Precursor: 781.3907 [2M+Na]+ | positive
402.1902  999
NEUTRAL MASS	379.2008
FORMULA	C21H25N5O2
INSTRUMENT	Bruker timsTOF Pro 2
COLLISION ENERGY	40 eV
CCS	291.1
